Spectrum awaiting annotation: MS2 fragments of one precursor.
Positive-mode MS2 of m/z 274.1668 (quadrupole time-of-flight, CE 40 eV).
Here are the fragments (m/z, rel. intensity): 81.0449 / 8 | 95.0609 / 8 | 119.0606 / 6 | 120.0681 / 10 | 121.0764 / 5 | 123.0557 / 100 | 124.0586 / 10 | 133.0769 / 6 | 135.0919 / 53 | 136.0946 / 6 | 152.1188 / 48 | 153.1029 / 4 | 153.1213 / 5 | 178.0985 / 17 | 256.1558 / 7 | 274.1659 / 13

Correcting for [M+H]+, the parent compound comes out at 274.1668 - 1.0073 = 273.1595 Da.
Considering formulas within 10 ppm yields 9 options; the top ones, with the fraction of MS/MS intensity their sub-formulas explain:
C6H21ClFN9 +1.0 ppm, 76%
C14H19N5O +2.1 ppm, 93%
C11H20FN5O2 -2.1 ppm, 93%
C12H24N3O2P -4.0 ppm, 83%
Parsimony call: C14H19N5O (+2.1 ppm, RDBE 8) beats C11H20FN5O2, which covers the fragments equally but needs more heteroatom kinds.
Taking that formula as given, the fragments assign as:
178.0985 C9H12N3O+, loss of C5H8N2
152.1188 C8H14N3+, loss of C6H6N2O
135.0919 C8H11N2+, loss of C6H9N3O
123.0557 C6H7N2O+, loss of C8H13N3
120.0681 C7H8N2+, loss of C7H12N3O
95.0609 C5H7N2+, loss of C9H13N3O
81.0449 C4H5N2+, loss of C10H15N3O
Annotation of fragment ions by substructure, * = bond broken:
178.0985 *C(=O)NCC1CCc2nccn2C1
152.1188 *NCC1CCc2nccn2C1
135.0919 *CC1CCc2nccn2C1
123.0557 *C(=O)c1cc(CC)n[nH]1
Thus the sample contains 3-ethyl-N-({5H,6H,7H,8H-imidazo[1,2-a]pyridin-6-yl}methyl)-1H-pyrazole-5-carboxamide (C14H19N5O), drawn as CCc1cc(C(=O)NCC2CCc3nccn3C2)[nH]n1.
